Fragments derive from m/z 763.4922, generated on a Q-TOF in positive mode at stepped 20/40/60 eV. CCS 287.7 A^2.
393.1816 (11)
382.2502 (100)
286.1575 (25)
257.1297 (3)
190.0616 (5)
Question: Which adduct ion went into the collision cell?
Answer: [2M+H]+
Question: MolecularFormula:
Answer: C23H31N3O2
Question: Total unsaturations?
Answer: 10
Question: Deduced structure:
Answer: O=C(c1cncc(C(=O)N2CCC23CCCCC3)c1)N1CCC12CCCCC2
